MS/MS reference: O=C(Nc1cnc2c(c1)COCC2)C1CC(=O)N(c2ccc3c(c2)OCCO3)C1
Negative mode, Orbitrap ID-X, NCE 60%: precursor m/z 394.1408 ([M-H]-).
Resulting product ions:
41.998, 0.04;
53.003, 0.07;
80.998, 0.03;
119.061, 0.08;
134.060, 0.02;
148.040, 0.02;
149.071, 0.26;
157.077, 0.04;
173.072, 0.47;
176.035, 0.09;
201.067, 0.06;
203.082, 1.00;
231.077, 0.27
